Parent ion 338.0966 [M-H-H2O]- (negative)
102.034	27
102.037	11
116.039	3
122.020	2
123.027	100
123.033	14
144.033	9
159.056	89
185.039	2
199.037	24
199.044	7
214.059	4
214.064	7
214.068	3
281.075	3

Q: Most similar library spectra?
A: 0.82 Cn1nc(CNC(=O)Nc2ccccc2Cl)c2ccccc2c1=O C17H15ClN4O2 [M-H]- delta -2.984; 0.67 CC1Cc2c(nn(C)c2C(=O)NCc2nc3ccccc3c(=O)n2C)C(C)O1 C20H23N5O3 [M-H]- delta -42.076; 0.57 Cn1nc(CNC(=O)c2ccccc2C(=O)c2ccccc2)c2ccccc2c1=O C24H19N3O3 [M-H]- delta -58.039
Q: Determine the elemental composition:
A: C18H19N3O3S
Q: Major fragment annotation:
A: 159.056 C9H7N2O-; 144.033 C8H4N2O-; 123.027 C7H7S-; 102.034 C7H4N-
Q: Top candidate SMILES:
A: N(C(=O)CNC(=O)c1cc2c(s1)CCC2)c1ccccc1C(=O)NC
Q: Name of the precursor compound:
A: 2-[2-({4H,5H,6H-cyclopenta[b]thiophen-2-yl}formamido)acetamido]-N-methylbenzamide
Q: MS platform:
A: Bruker timsTOF Pro 2
Q: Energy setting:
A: 40 eV
Q: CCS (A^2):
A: 188.1
